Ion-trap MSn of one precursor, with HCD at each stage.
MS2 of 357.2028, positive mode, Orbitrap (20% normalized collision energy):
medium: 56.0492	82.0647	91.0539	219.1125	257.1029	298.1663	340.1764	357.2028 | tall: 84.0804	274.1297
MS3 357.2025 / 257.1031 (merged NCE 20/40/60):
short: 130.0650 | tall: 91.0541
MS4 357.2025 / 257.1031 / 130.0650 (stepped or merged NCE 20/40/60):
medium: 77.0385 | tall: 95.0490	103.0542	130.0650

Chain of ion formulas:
C18H25N6O2+, minus C5H12N2 gives C13H13N4O2+, minus C4H5N3O2 gives C9H8N+
1. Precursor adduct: [M+H]+
2. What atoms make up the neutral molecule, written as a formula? C18H24N6O2
3. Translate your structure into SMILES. O=C(N)CCN(Cc1ccccc1)C(=O)c1cn(C2CCNCC2)nn1
